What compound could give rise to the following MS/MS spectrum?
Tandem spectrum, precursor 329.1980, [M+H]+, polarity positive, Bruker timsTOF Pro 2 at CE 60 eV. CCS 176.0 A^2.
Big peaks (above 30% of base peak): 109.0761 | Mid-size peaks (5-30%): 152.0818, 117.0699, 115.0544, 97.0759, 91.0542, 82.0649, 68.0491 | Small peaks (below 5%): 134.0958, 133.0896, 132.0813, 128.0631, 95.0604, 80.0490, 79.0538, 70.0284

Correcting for [M+H]+, the parent compound comes out at 329.1980 - 1.0073 = 328.1907 Da.
formula_candidates=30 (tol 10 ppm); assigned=C18H24N4O2; error=+2.4 ppm; rdbe=9
Diagnostic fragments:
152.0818 C7H10N3O+, loss of C11H15NO
117.0699 C9H9+, loss of C9H16N4O2
115.0544 C9H7+, loss of C9H18N4O2
109.0761 C6H9N2+, loss of C12H16N2O2
97.0759 C5H9N2+, loss of C13H16N2O2
91.0542 C7H7+, loss of C11H18N4O2
68.0491 C4H6N+, loss of C14H19N3O2
Annotated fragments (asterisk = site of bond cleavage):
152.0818 *C(=O)NCc1c(C)n[nH]c1C
117.0699 *CC(*)(C)c1ccccc1
115.0544 *CC(*)(C)c1ccccc1
109.0761 *Cc1c(C)n[nH]c1C
Note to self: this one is Cc1n[nH]c(C)c1CNC(=O)N1CCOC(C)(c2ccccc2)C1, C18H24N4O2.
